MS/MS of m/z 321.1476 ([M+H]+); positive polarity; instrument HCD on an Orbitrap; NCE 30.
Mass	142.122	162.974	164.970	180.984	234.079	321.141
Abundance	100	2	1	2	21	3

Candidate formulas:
C16H21ClN4O (-0.2 ppm), C8H23Cl2FN8 (-1.1 ppm), C11H21ClF4N4 (+3.9 ppm); 21 CHNOPSFCl formulas within 5 ppm
Deduce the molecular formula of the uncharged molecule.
C16H21ClN4O
Which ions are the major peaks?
234.079 C12H13ClN3+, 142.122 C8H16NO+
Which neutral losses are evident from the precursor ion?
C4H9NO (morpholine) to 234.079
Structural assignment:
Clc1ccc2c(NCCCCN3CCOCC3)ncnc2c1
